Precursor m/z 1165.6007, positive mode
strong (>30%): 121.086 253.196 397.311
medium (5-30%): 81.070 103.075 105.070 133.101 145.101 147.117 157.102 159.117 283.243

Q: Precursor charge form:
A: [M+H]+
Q: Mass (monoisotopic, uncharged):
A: 1164.5928
Q: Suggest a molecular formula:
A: C56H92O25
Q: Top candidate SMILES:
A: CC1CCC2(OC1)OC1CC3C4CC=C5CC(OCCC(COC6OC(CO)C(OC7OC(CO)C(O)C(O)C7O)C(O)C6O)COC6OC(CO)C(OC7OC(CO)C(O)C(O)C7O)C(O)C6O)CCC5(C)C4CCC3(C)C1C2C
Q: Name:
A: Glyco-diosgenin
Q: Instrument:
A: Orbitrap ID-X, MSn scans merged into one pseudo-MS2
Q: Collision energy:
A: stepped or merged NCE 15/20/40/60
